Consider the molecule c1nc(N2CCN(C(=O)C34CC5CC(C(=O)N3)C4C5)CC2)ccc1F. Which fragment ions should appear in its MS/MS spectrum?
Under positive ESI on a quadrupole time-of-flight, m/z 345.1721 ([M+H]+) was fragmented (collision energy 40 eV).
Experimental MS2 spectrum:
#m/e  Abundance [%]
80.050  3
91.055  4
93.070  10
95.050  8
108.081  6
136.076  100
139.067  41
165.083  3
180.094  7
182.109  68
207.114  6
233.130  4
345.173  5
